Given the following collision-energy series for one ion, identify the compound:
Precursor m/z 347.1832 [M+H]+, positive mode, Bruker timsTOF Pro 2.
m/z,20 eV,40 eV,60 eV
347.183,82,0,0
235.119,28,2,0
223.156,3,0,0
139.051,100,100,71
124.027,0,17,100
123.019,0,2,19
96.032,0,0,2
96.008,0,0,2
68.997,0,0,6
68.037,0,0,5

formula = C16H22N6O3
smiles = COc1c(C(=O)N2CCC(c3cc(O)nc(N(C)C)n3)C2)cnn1C
